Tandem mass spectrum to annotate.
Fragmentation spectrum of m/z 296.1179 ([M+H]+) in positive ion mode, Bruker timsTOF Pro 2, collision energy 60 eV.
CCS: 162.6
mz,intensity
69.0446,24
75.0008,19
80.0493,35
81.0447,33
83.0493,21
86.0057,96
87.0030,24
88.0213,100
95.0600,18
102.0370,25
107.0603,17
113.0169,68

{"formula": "C12H17N5O2S", "smiles": "N(CC1CCC(c2nc(C)no2)O1)c1nc(CC)ns1"}
